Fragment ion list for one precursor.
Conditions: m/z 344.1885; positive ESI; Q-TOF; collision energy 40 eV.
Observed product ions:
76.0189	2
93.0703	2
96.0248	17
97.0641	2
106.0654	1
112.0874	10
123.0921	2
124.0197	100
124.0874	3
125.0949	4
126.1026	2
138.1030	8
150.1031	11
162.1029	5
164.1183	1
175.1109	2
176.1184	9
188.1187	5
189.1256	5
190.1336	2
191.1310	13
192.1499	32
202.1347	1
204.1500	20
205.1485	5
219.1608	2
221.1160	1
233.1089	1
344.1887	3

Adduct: [M+H]+
Formula: C18H22FN5O
Rdbe: 10
Groups: amide; pyridine; pyrrolidine; aryl fluoride
Smiles: CC(C)c1n[nH]c(C2CN(C(=O)c3ccncc3F)CC2C2CC2)n1
